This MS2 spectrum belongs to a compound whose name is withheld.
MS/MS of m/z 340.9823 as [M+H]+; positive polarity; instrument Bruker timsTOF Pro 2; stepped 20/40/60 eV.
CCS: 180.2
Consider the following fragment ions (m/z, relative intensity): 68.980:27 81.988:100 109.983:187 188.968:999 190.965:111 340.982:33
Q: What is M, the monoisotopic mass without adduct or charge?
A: 339.9743
Q: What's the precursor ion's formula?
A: C13H10ClN2O3S2+
Q: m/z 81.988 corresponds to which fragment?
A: C4H2S+
Q: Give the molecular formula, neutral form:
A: C13H9ClN2O3S2
Q: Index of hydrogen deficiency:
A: 10
Q: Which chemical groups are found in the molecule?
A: benzene ring, thiophene, aryl chloride
Q: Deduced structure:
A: CS(=O)(=O)c1cc(-c2nc(-c3cccc(Cl)c3)no2)cs1
